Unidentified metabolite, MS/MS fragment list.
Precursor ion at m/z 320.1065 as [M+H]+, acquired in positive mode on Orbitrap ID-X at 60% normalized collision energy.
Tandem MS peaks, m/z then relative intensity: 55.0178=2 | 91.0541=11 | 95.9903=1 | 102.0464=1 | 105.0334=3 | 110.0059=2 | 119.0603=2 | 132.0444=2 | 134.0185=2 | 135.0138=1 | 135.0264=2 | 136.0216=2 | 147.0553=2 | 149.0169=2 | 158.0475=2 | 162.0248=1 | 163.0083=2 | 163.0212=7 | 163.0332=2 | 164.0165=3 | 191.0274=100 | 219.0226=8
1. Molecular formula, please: C15H17N3O3S
2. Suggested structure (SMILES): O=C(CSc1ccc(-c2ccco2)nn1)NCC1CCCO1
